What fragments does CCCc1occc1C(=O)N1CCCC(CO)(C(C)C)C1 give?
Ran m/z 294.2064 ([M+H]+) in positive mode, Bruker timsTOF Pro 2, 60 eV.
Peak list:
+++ (above 30% of base peak): 79.0554 [C6H7+], 80.0269 [C5H4O+], 81.0347 [C5H5O+], 81.0711 [C6H9+], 91.0555 [C7H7+], 108.0219 [C6H4O2+], 109.0293 [C6H5O2+], 137.0605 [C8H9O2+].
